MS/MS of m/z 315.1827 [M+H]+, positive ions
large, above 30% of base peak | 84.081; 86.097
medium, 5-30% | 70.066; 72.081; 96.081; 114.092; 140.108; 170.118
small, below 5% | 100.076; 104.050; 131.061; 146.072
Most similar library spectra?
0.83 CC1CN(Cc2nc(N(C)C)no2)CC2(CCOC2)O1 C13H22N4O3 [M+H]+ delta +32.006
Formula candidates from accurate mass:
C14H23FN4O3 (0.0 ppm), C12H25F3N4S (+0.7 ppm), C17H22N4O2 (+3.7 ppm), C9H26N6O4S (+5.7 ppm); 26 CHNOPSFCl formulas within 10 ppm
From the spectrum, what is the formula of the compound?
C17H22N4O2
Formula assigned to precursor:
C17H23N4O2+
Fragmentation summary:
170.118 C9H16NO2+, 140.108 C8H14NO+, 86.097 C5H12N+, 84.081 C5H10N+, 72.081 C4H10N+
Functional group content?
tertiary amine; benzene ring; morpholine
Structure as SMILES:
CC1CN(Cc2ncnn2-c2ccccc2)CC2(CCOC2)O1
Identify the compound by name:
7-methyl-9-[(1-phenyl-1H-1,2,4-triazol-5-yl)methyl]-2,6-dioxa-9-azaspiro[4.5]decane
Instrument:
Bruker timsTOF Pro 2
Energy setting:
60 eV
Collision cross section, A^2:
178.3
